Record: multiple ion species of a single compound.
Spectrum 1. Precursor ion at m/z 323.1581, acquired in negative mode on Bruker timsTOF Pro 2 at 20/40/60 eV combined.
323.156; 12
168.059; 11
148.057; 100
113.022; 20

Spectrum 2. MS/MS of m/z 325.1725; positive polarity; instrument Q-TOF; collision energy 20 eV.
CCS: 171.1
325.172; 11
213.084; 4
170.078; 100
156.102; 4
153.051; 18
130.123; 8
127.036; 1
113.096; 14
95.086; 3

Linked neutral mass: 324.1654 from 323.1581 as [M-H]-; 324.1652 from 325.1725 as [M+H]+
Formula	C17H22F2N2O2
Fragments	from the [M-H]- precursor, 148.057 C9H7FN-, 113.022 C6H3F2-
Smiles	CC(NC(=O)NC1CC1c1cccc(F)c1F)C1CCOCC1
Name	3-[2-(2,3-difluorophenyl)cyclopropyl]-1-[1-(oxan-4-yl)ethyl]urea
